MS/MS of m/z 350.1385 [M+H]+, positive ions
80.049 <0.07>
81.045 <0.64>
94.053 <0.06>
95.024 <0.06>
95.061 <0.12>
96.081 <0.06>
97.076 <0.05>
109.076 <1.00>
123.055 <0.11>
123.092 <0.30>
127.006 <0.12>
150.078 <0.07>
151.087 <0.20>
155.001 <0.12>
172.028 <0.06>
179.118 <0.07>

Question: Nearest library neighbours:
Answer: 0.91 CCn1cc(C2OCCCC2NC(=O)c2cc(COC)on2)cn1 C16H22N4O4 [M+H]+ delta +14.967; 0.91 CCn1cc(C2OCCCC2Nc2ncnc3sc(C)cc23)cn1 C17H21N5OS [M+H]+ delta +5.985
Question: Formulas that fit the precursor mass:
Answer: C16H20ClN5O2 (+1.9 ppm), C10H22ClF2N5O4 (-4.6 ppm), C11H17F6N5O (-7.2 ppm); 71 CHNOPSFCl formulas within 10 ppm
Question: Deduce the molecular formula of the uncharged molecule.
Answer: C16H20ClN5O2
Question: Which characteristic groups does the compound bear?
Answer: amide, pyridine, pyrazole, aryl chloride
Question: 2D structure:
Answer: CCn1cc(C2OCCCC2Nc2ncc(C(N)=O)cc2Cl)cn1
Question: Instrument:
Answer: Bruker timsTOF Pro 2
Question: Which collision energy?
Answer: 60 eV
Question: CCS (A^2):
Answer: 173.5
